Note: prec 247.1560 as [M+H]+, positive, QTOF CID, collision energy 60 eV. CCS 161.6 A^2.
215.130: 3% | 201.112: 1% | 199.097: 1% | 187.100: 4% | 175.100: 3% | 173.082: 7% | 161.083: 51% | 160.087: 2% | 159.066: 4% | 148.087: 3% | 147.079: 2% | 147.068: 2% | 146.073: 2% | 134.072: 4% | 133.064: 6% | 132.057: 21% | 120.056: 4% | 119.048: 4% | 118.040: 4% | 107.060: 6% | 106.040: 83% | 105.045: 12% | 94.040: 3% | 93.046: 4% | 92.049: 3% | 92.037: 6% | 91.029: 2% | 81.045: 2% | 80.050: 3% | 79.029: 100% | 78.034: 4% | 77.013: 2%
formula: C13H18N4O
rdbe: 7
name: 2-ethyl-6-(4-methoxypiperidin-1-yl)pyrimidine-4-carbonitrile
smiles: CCc1nc(C#N)cc(N2CCC(OC)CC2)n1
